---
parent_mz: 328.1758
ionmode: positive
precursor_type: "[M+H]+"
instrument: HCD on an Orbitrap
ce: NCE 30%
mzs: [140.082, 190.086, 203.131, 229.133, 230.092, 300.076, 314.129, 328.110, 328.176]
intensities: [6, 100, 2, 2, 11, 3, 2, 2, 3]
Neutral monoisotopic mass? 327.1695. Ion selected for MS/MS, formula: C17H22N5O2+. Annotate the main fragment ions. 190.086 C11H12NO2+. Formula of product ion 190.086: C11H12NO2+. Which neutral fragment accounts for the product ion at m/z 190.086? C6H10N4. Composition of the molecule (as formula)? C17H21N5O2. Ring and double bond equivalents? 10. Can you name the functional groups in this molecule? amide; aniline nitrogen; benzene ring; morpholine. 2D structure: O=C(c1ccc(N2CCOCC2)cc1)N1CC(Cn2ccnn2)C1.
